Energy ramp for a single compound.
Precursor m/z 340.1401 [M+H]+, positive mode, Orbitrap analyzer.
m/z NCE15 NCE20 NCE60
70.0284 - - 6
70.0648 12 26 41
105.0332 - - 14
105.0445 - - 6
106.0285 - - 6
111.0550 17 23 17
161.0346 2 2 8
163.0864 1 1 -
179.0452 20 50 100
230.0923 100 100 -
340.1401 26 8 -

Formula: C17H17N5O3
Smiles: o1cccc1-c1cc(C(=O)N2CCC(Oc3ccnc(C)n3)C2)n[nH]1
